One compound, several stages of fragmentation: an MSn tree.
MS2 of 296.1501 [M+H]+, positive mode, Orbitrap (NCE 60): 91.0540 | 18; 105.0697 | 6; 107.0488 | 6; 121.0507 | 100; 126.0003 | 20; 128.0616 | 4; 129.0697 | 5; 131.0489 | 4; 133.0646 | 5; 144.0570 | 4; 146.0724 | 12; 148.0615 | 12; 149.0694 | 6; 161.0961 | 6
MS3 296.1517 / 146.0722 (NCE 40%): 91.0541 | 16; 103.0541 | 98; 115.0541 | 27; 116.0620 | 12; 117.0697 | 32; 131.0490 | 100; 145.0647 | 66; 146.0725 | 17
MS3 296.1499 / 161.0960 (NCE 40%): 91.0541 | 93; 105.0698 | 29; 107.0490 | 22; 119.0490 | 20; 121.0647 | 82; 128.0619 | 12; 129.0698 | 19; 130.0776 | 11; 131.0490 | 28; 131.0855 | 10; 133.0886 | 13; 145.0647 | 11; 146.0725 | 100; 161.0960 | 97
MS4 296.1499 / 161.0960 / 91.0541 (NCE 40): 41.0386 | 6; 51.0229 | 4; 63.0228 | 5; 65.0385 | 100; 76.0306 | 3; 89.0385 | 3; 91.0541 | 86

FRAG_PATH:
C16H18N5O+, minus C5H5N5 gives C11H13O+, minus C4H6O gives C7H7+
{"formula": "C16H17N5O", "smiles": "COc1ccc(C2CCCN2c2ccc3nncn3n2)cc1"}
